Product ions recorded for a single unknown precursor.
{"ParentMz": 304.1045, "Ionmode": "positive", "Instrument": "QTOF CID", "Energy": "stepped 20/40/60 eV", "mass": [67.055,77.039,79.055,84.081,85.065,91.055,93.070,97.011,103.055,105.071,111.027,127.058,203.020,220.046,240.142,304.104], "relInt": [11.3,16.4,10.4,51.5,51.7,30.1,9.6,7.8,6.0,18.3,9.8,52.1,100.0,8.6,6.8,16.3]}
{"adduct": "[M+H]+", "neutral_mass": "303.0963", "precursor_ion": "C13H22NO3S2+", "formula": "C13H21NO3S2", "groups": "sulfonamide, thiophene", "smiles": "CC(C)(C)c1ccc(S(=O)(=O)NC2CCCOC2)s1"}
